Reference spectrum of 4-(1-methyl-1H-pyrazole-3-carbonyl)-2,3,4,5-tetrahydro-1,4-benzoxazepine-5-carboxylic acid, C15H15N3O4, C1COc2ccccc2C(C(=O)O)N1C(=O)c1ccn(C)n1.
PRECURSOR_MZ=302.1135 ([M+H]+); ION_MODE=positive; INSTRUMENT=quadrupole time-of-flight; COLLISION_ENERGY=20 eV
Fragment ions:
256.1090 (100) C14H14N3O2+ / 109.0400 (68) C5H5N2O+ / 152.0824 (59) C7H10N3O+ / 148.0763 (35) C9H10NO+ / 302.1136 (8) C15H16N3O4+
CCS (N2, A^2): 164.3
